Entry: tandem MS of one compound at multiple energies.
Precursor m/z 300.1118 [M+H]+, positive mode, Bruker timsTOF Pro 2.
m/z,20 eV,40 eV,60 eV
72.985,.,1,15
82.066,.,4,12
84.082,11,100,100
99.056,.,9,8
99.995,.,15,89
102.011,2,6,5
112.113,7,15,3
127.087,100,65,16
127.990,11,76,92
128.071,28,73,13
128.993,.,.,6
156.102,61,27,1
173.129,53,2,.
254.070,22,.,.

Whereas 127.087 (C6H11N2O+) is the most intense fragment under gentle conditions, 84.082 (C5H10N+) prevails under harsh ones.
Proposed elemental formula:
C13H18ClN3O3
Please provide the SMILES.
CCOC(=O)N1CCC(NC(=O)c2cc(Cl)c[nH]2)CC1
